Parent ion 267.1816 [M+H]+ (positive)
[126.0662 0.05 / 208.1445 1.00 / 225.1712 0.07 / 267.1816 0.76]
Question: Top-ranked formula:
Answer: C13H22N4O2
Question: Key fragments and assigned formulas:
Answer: 225.1712 C11H21N4O+, 208.1445 C11H18N3O+, 126.0662 C5H8N3O+
Question: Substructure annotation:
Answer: amide
Question: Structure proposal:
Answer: CC(=O)NC1CCCCC1Cc1nn(C)c(=O)n1C
Question: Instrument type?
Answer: Orbitrap ID-X
Question: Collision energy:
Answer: NCE 20
